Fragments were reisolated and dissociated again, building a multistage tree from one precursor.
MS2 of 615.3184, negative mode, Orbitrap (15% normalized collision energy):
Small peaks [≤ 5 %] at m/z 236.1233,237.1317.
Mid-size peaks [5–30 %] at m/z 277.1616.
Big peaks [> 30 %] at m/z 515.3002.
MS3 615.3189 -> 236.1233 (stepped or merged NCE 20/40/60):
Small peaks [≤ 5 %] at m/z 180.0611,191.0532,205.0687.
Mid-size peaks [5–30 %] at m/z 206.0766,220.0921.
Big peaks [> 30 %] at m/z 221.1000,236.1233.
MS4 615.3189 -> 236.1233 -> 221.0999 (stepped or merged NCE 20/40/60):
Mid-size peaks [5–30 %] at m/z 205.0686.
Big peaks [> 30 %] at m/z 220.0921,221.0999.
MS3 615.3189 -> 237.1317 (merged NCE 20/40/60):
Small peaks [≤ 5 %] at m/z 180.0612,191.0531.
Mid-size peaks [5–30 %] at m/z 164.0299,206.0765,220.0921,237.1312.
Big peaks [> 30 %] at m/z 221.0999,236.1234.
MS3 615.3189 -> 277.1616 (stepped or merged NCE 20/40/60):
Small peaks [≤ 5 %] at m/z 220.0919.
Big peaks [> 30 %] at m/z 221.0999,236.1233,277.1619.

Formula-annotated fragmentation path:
C35H51O5S2- -(C21H31O4S)-> C14H20OS- -(CH3)-> C13H17OS-
C35H51O5S2- -(C21H30O4S)-> C14H21OS-
C35H51O5S2- -(C18H26O4S)-> C17H25OS-
1. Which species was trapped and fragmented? [M-H]-
2. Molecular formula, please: C35H52O5S2
3. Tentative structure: CC(C)(Sc1cc(C(C)(C)C)c(O)c(C(C)(C)C)c1)Sc1cc(C(C)(C)C)c(OC(=O)CCC(=O)O)c(C(C)(C)C)c1
4. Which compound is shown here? Succinobucol
